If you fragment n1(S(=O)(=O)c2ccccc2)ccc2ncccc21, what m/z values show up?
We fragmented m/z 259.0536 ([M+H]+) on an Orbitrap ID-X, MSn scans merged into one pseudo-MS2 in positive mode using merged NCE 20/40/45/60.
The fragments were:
(118.0523 100) <C7H6N2+>|(259.0536 53) <C13H11N2O2S+>|(91.0416 27)|(64.0307 10)|(63.0228 9)|(133.0394 9)|(96.0442 9)|(95.0489 8)|(65.0259 7)|(77.0383 6) <C6H5+>|(67.0415 4)|(92.0368 4)
